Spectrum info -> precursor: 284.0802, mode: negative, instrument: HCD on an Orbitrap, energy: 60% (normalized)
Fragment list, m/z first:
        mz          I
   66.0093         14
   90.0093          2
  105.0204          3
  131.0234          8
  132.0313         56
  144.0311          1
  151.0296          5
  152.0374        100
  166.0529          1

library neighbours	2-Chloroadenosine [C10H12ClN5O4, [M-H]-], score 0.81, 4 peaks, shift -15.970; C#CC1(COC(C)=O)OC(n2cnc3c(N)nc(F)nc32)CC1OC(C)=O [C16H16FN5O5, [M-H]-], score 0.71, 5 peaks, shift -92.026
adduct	[M-H]-
candidate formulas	C10H12FN5O4 (+0.5 ppm), C7H17Cl2N7O (+1.1 ppm), C10H18ClF2N3S (-1.1 ppm), C9H19NO7S (-2.6 ppm); 12 CHNOPSFCl formulas within 5 ppm
formula	C10H12FN5O4
fragments	152.0374 C5H3FN5-; 132.0313 C5H2N5-; 131.0234 C5HN5-
neutral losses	C5H8O4 (an anhydropentose) to 152.0374
class	Nucleosides, nucleotides, and analogues / Purine nucleosides
smiles	Nc1nc(F)nc2c1ncn2C1OC(CO)C(O)C1O
name	Fludarabine
